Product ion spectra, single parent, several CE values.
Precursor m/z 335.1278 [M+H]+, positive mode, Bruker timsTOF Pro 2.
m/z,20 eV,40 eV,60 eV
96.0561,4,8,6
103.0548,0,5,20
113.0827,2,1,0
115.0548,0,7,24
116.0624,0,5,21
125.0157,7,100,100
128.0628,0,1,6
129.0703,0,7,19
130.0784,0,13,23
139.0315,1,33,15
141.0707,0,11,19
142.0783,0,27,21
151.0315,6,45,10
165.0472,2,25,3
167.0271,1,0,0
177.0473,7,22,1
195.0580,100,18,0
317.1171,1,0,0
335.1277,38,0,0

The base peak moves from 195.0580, C11H12ClO+, at the lowest energy to 125.0157, C7H6Cl+, at the highest.
1. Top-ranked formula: C16H19ClN4O2
2. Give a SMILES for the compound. CC(NC(=O)C1(c2ccccc2Cl)CCOCC1)c1nc[nH]n1
